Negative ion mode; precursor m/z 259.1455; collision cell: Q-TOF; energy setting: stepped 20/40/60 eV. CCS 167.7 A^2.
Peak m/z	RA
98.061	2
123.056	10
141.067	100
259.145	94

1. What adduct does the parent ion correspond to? [M-H]-
2. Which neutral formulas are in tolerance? C15H20N2O2 (+1.1 ppm), C8H20N8S (-1.5 ppm), C12H21FN2O3 (-3.2 ppm), C10H21ClN6 (+4.4 ppm), C8H17FN8O (+7.1 ppm); 8 CHNOPSFCl formulas within 10 ppm
3. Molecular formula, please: C15H20N2O2
4. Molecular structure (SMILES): CC(CNC(=O)C1CCCC(=O)N1)c1ccccc1
